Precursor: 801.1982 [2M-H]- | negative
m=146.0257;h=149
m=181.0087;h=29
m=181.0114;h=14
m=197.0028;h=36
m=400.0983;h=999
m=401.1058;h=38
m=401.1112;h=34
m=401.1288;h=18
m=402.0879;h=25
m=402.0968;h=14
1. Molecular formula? C19H19N3O5S
2. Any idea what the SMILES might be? CC(C)C(C(=O)Nc1ccc(S(N)(=O)=O)cc1)N1C(=O)c2ccccc2C1=O
3. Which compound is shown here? 2-(1,3-dioxo-2,3-dihydro-1H-isoindol-2-yl)-3-methyl-N-(4-sulfamoylphenyl)butanamide
4. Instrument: Bruker timsTOF Pro 2
5. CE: 20/40/60 eV combined
6. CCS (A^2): 268.9
